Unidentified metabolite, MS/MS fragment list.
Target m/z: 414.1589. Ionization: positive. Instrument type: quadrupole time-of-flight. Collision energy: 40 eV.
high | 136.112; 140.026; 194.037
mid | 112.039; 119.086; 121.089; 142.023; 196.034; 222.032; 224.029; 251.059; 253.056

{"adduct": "[M+H]+", "formula": "C22H24ClN3O3", "smiles": "Cc1cc(C)c(NC(=O)CNC(=O)C2CC(=O)N(c3ccccc3Cl)C2)c(C)c1"}
